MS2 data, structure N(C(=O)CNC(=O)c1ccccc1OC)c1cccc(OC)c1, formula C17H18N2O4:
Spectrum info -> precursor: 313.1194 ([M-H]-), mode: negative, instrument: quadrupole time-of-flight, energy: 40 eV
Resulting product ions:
102.035 7; 107.038 100; 119.051 24; 122.061 81; 131.038 3; 132.045 3; 134.025 34; 175.027 25; 205.062 4
Ion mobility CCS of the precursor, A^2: 179.2
